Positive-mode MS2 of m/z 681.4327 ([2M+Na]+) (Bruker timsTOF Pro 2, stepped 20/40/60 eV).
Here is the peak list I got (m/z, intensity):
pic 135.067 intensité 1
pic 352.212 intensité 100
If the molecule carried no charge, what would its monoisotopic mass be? 329.2216
Which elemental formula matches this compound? C18H27N5O
Candidate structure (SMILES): n1cn(C)nc1CNC(=O)NC(c1ccc(C(C)C)cc1)C(C)C
